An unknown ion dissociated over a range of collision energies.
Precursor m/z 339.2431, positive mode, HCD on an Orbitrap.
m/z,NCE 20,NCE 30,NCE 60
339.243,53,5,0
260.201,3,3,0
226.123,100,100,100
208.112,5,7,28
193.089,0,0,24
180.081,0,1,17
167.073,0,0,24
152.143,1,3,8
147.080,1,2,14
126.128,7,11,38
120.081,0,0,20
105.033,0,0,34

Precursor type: [M+H]+. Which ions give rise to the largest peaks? 226.123 C15H16NO+; 208.112 C15H14N+; 193.089 C14H11N+; 180.081 C13H10N+; 167.073 C12H9N+; 147.080 C10H11O+; 126.128 C8H16N+; 120.081 C8H10N+. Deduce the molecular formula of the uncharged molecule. C22H30N2O. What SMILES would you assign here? CC1CCCC(C)N1CCCC(O)(c1ccccc1)c1ccccn1. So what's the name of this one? Pirmenol.
